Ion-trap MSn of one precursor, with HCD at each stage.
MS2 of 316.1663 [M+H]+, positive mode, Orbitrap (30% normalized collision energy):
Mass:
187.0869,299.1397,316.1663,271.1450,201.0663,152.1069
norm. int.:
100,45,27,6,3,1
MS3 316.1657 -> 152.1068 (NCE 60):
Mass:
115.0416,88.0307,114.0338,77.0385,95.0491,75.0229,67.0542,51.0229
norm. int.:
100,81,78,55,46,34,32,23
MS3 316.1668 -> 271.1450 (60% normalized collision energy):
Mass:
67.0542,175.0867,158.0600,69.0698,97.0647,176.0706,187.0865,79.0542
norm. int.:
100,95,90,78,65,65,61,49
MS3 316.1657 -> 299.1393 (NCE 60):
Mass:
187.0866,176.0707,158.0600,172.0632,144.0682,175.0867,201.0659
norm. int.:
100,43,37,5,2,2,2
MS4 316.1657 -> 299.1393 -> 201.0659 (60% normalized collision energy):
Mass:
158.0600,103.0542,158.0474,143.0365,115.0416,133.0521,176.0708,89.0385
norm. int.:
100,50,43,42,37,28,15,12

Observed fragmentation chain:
C17H22N3O3+ -(CH3NO)-> C16H19N2O2+
C17H22N3O3+ -(H3N)-> C17H19N2O3+
1. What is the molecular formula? C17H21N3O3
2. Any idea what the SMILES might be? c1cc(NCC2(C(N)=O)CCOCC2)nc2cc(OC)ccc12
